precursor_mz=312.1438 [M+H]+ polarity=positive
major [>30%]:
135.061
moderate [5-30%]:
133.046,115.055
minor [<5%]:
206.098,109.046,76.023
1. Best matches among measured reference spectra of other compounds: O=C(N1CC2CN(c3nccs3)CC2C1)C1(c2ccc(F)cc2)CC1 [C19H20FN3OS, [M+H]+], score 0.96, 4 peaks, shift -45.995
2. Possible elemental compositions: C16H22FNO2S (+3.2 ppm), C16H25NOS2 (-4.0 ppm), C12H22FNO7 (-4.8 ppm), C8H19ClFN9O (-6.4 ppm); 25 CHNOPSFCl formulas within 10 ppm
3. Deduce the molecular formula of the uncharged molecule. C16H22FNO2S
4. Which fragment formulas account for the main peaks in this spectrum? 135.061 C9H8F+, 133.046 C9H6F+, 109.046 C7H6F+
5. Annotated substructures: amide, benzene ring, aryl fluoride
6. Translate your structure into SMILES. CC(C)(C)S(=O)CCNC(=O)C1(c2ccc(F)cc2)CC1
7. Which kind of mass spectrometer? Bruker timsTOF Pro 2
8. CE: 40 eV
9. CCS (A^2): 174.8
